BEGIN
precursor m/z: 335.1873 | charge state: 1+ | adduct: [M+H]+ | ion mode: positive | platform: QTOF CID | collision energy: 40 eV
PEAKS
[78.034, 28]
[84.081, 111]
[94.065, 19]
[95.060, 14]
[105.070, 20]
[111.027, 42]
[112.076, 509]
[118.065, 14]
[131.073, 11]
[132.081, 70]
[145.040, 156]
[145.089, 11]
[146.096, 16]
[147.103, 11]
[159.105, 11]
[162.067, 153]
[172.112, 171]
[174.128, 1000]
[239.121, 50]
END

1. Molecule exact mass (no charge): 334.1794
2. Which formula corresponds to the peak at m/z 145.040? C8H5N2O+
3. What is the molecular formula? C20H22N4O
4. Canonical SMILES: CC(Nc1cc(=O)n2ccccc2n1)c1cccc(N2CCCC2)c1
